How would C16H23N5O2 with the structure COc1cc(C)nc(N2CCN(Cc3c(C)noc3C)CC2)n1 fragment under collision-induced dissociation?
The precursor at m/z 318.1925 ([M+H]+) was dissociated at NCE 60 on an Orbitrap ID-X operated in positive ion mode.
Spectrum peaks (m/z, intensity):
strong (>30%): 68.0492 [C4H6N+]
medium (5-30%): 43.0177 110.0597 [C6H8NO+] 166.0973 [C8H12N3O+]
weak (<5%): 42.0337 [C2H4N+] 52.0181 [C3H2N+] 140.0816 [C6H10N3O+]
